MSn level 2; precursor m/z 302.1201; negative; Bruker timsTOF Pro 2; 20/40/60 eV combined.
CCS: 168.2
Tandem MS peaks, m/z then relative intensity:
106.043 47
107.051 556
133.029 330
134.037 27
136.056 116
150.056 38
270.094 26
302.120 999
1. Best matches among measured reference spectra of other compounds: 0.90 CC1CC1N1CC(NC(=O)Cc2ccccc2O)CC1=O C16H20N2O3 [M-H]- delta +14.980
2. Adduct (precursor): [M-H]-
3. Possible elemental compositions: C17H18FNO3 (+1.0 ppm), C10H24ClFN3O2P (-1.6 ppm), C12H22ClN5S (-3.5 ppm), C11H20F3NO5 (-6.5 ppm); 36 CHNOPSFCl formulas within 10 ppm
4. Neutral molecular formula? C17H18FNO3
5. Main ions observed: 150.056 C8H8NO2-, 136.056 C8H7FN-, 133.029 C8H5O2-, 107.051 C7H7O-, 106.043 C7H6O-
6. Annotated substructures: amide, phenol, methoxy, benzene ring, aryl fluoride
7. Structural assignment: c1(F)ccc(C(CNC(=O)Cc2ccccc2O)OC)cc1
